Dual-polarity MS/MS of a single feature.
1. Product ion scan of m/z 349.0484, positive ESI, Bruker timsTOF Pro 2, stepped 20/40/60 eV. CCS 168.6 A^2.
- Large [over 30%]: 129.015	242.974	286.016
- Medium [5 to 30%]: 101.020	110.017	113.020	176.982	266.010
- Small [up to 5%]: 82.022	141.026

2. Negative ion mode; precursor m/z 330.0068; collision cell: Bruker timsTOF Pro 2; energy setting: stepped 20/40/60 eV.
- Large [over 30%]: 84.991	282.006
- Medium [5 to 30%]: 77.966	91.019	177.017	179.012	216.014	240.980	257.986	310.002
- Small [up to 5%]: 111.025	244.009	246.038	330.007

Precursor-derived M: 331.0146 from 349.0484 as [M+NH4]+; 331.0141 from 330.0068 as [M-H]-.
Question: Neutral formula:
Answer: C10H9F4NO5S
Question: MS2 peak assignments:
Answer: from the [M-H]- precursor, 310.002 C10H7F3NO5S-; 257.986 C7H4F4NO3S-; 216.014 C8H7FNO3S-; 84.991 CF3O-; 77.966 NO2S-
Question: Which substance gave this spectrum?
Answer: 2-[2-fluoro-6-(trifluoromethoxy)benzenesulfonamido]propanoic acid
Question: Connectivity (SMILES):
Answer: CC(NS(=O)(=O)c1c(F)cccc1OC(F)(F)F)C(=O)O
